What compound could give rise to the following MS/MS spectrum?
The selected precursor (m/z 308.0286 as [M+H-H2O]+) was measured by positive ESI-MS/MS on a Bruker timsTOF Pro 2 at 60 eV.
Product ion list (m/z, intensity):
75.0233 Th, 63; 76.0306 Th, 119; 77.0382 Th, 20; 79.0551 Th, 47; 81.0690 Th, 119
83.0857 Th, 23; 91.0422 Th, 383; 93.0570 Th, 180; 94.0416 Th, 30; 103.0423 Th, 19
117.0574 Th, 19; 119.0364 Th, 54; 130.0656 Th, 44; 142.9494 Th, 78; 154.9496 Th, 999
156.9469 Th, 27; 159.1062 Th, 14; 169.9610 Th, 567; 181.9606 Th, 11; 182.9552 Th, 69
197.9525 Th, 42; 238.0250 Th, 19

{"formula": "C14H16BrNO3", "smiles": "O=C(CC1(C(=O)O)CCCC1)Nc1cccc(Br)c1"}
